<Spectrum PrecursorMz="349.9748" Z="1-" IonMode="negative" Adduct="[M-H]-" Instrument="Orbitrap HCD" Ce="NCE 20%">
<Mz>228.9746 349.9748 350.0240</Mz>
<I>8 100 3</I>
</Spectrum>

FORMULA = C14H8BrF2N3O
